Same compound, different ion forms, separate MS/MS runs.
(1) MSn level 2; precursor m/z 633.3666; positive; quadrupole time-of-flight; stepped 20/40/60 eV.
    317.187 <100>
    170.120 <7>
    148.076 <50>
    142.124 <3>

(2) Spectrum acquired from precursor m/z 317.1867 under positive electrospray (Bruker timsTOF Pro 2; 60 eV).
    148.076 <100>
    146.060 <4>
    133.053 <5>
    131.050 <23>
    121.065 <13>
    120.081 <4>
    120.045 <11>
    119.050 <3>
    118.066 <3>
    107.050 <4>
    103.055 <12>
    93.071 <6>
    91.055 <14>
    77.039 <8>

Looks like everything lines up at 316.1797 from 633.3666 as [2M+H]+; 316.1794 from 317.1867 as [M+H]+ neutral.
Q: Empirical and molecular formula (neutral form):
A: C18H24N2O3
Q: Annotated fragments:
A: from the [M+H]+ precursor, 148.076 C9H10NO+; 131.050 C9H7O+; 121.065 C8H9O+; 103.055 C8H7+; 91.055 C7H7+
Q: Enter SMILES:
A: O1CCNC(C(=O)N2CCC3(CCOCC3)C2)c2ccccc21
Q: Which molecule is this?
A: 5-{8-oxa-2-azaspiro[4.5]decane-2-carbonyl}-2,3,4,5-tetrahydro-1,4-benzoxazepine
